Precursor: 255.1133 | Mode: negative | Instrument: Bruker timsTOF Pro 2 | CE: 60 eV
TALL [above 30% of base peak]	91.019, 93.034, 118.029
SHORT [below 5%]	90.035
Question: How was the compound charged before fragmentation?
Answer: [M-H-H2O]-
Question: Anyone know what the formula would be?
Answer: C15H18N2O3
Question: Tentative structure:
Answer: c12cccc(O)c1CCC2NC(=O)C1CN(C(C)=O)C1
